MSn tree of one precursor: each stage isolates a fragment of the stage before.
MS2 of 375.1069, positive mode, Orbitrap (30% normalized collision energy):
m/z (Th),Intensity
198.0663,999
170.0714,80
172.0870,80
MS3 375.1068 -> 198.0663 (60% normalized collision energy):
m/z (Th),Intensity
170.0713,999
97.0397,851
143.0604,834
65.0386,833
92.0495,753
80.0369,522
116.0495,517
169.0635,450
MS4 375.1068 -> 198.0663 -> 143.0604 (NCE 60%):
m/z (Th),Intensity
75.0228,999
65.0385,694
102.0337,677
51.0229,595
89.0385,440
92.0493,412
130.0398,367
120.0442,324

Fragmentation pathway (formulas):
C18H14F3N4O2+ -(C7H6F3NO)-> C11H8N3O+ -(C2HNO)-> C9H7N2+
adduct	[M+H]+
formula	C18H13F3N4O2
smiles	N(C(=O)c1cccc(Nc2ncccn2)c1)c1ccc(OC(F)F)cc1F
